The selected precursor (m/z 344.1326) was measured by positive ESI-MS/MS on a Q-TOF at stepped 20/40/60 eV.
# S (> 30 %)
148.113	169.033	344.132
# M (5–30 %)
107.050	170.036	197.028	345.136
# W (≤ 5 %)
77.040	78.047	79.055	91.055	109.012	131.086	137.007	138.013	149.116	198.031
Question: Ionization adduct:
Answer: [M+H]+
Question: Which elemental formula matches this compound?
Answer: C19H21NO3S
Question: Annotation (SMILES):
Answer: c1ccc2c(c1)CC(C)N(C(=O)Cc1ccccc1S(C)(=O)=O)C2
